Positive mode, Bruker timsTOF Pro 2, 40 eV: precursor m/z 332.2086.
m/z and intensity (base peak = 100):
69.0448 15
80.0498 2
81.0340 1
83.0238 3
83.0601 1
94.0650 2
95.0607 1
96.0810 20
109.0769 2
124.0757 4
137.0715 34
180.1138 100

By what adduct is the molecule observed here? [M+H]+. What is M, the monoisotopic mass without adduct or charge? 331.2008. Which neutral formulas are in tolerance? C17H25N5O2 (+1.5 ppm), C14H29ClF3N3 (+3.4 ppm), C15H30N3O3P (-3.5 ppm), C12H26ClN9 (+4.1 ppm), C15H24F3N5 (+8.9 ppm); 16 CHNOPSFCl formulas within 10 ppm. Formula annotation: C17H25N5O2. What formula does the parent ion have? C17H26N5O2+. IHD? 8. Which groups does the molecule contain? tertiary amine; piperidine; pyrazole. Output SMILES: Cc1noc(C2CCN(CC3CCOC3c3ccnn3C)CC2)n1.
